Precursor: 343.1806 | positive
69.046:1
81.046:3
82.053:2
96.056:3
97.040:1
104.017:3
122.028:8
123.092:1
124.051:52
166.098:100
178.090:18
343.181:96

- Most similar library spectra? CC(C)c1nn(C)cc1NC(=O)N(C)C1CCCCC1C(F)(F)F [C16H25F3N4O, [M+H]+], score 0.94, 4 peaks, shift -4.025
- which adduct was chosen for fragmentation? [M+H]+
- Monoisotopic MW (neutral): 342.1726
- Formulas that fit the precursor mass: C15H26N4O3S (+2.2 ppm), C20H23FN2O2 (-3.0 ppm), C22H27ClO (-5.0 ppm), C15H26F4N2S (-5.7 ppm), C14H30O7S (+6.1 ppm); 45 CHNOPSFCl formulas within 10 ppm
- What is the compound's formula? C15H26N4O3S
- Predicted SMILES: CC(C)c1nn(C)cc1NC(=O)N1CCC(C)(C)S(=O)(=O)CC1
- MS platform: Bruker timsTOF Pro 2
- Collision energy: stepped 20/40/60 eV
- Collision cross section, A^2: 183.2
